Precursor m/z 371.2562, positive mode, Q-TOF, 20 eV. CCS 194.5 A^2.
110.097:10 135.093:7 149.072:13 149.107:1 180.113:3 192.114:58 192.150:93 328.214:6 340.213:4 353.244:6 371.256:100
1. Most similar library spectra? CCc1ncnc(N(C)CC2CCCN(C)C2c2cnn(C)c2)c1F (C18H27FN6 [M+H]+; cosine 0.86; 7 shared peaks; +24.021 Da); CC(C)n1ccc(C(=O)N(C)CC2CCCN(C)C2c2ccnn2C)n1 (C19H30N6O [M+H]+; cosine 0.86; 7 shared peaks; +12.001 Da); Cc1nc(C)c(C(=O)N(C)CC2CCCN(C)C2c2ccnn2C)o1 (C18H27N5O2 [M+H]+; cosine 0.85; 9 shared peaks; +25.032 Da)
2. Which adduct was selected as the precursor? [M+H]+
3. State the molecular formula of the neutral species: C20H30N6O
4. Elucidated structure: c1(N(C)C)ccc(C(=O)N(C)CC2CCCN(C)C2c2cnn(C)c2)nc1
